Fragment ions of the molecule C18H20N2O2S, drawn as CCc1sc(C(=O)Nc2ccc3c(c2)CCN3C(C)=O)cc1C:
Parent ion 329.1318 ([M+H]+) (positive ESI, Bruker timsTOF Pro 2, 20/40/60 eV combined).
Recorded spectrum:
major [> 30 %]:
153.0375 [C8H9OS+],329.1326 [C18H21N2O2S+]
moderate [5–30 %]:
91.0546 [C7H7+],99.0268 [C5H7S+],110.0189 [C6H6S+],127.0581 [C7H11S+],133.0766 [C8H9N2+],138.0138 [C7H6OS+],155.0347,203.0819 [C11H11N2O2+]
minor [≤ 5 %]:
81.0702,97.0110 [C5H5S+],125.0425 [C7H9S+],175.0871 [C10H11N2O+]
